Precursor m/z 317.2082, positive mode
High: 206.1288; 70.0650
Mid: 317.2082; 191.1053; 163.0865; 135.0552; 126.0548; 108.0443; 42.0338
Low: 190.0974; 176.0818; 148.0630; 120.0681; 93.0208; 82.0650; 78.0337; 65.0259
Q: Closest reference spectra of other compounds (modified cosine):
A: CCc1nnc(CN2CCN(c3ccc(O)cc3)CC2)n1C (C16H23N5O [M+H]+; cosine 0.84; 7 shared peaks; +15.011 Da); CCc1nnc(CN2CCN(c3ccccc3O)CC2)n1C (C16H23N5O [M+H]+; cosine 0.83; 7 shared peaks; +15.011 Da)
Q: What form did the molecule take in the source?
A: [M+H]+
Q: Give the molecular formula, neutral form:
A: C16H24N6O
Q: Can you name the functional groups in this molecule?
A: methoxy; tertiary amine; pyridine; piperazine
Q: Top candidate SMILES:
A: CCn1c(C)nnc1CN1CCN(c2cncc(OC)c2)CC1
Q: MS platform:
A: Orbitrap ID-X, MSn scans merged into one pseudo-MS2
Q: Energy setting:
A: NCE 20/30/40/60 merged
